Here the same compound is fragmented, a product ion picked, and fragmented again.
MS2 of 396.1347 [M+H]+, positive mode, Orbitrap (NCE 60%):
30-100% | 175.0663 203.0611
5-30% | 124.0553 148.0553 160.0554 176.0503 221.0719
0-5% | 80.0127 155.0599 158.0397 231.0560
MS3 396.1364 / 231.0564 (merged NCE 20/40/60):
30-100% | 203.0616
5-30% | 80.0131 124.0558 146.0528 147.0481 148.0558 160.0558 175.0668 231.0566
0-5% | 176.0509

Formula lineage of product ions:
C21H19FN3O4+, minus C9H11NO2 gives C12H8FN2O2+
FORMULA	C21H18FN3O4
SMILES	O=C(Cn1nc(-c2ccccc2F)ccc1=O)NC(Cc1ccccc1)C(=O)O
